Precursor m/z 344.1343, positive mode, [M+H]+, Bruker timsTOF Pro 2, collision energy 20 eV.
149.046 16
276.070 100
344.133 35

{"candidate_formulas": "C8H18F5N5O4 (-2.5 ppm), C16H17N5O4 (-3.0 ppm), C14H16F3N5O2 (+4.1 ppm), C10H19F2N5O6 (-9.7 ppm); 57 CHNOPSFCl formulas within 10 ppm", "formula": "C14H16F3N5O2", "smiles": "O=C(Cn1[nH]cc2c(=O)ncnc1-2)N(CC(F)(F)F)C1CCCC1"}
